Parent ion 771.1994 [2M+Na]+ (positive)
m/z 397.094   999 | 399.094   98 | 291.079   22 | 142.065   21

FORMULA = C17H18N4O4S
PRECURSOR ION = C34H36N8NaO8S2+
FRAGMENTS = 397.094 C17H18N4NaO4S+
SMILES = c1(C)noc(C2COCCN2S(=O)(=O)c2ccc(C)c3ncccc23)n1
INSTRUMENT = Bruker timsTOF Pro 2
COLLISION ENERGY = stepped 20/40/60 eV
CCS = 275.3
